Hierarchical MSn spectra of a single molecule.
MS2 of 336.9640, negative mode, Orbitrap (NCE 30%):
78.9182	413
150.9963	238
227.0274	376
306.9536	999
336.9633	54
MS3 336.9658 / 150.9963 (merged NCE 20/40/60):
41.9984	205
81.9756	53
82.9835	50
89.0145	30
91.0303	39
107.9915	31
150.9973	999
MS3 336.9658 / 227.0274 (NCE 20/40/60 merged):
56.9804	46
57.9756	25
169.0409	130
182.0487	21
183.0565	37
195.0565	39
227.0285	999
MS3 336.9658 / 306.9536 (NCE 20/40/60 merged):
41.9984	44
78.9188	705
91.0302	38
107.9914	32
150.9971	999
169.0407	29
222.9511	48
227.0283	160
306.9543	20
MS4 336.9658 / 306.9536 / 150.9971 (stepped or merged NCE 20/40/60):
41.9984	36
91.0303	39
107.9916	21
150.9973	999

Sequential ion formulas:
C13H10BrN2O2S-, minus C7H7BrO gives C6H3N2OS-
C13H10BrN2O2S-, minus CH3BrO gives C12H7N2OS-
C13H10BrN2O2S-, minus CH2O gives C12H8BrN2OS-, minus C6H5Br gives C6H3N2OS-
Adduct: [M-H]-
Formula: C13H11BrN2O2S
Smiles: O=C(Nc1nc2c(s1)COCC2)c1ccccc1Br
